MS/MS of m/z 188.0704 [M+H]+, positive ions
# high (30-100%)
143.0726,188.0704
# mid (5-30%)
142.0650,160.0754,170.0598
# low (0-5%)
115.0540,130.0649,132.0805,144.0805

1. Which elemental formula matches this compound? C11H9NO2
2. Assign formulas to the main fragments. 170.0598 C11H8NO+; 160.0754 C10H10NO+; 144.0805 C10H10N+; 143.0726 C10H9N+; 142.0650 C10H8N+
3. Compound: 2-(QUINOLIN-3-YL)ACETIC ACID
4. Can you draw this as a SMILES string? c1cccc2ncc(CC(=O)O)cc12
5. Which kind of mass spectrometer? Orbitrap ID-X
6. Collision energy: NCE 45%
